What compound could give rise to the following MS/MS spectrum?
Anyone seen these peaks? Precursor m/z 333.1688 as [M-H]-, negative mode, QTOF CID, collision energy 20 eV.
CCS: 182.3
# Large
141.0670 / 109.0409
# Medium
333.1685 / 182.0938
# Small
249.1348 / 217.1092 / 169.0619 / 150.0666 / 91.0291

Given [M-H]-, one obtains M = 333.1688 + 1.0073 = 334.1761 Da.
Formula: C15H22N6O3, +2.2 ppm, RDBE 8 (one of 35 candidates at 10 ppm).
Working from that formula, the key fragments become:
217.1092 C11H13N4O-, loss of C4H8N2O2
182.0938 C8H12N3O2-, loss of C7H9N3O
150.0666 C7H8N3O-, loss of C8H13N3O2
141.0670 C6H9N2O2-, loss of C9H12N4O
109.0409 C5H5N2O-, loss of C10H16N4O2
The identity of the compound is COC1CC(c2nc(C)no2)N(C(=O)Nc2ccnn2C(C)C)C1, formula C15H22N6O3.
